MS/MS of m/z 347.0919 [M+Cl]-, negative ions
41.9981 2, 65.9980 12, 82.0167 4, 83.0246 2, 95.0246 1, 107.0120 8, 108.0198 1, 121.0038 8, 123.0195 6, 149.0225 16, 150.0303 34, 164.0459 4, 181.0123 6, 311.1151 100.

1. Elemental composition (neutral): C16H16N4O3
2. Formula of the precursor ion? C16H16ClN4O3-
3. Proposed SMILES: Cc1cccc(C)c1NC(=O)Cn1cnc2onc(C)c2c1=O
4. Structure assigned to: N-(2,6-DIMETHYLPHENYL)-2-{3-METHYL-4-OXO-4H,5H-[1,2]OXAZOLO[5,4-D]PYRIMIDIN-5-YL}ACETAMIDE
5. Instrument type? Orbitrap ID-X
6. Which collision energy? NCE 15/20/60 merged
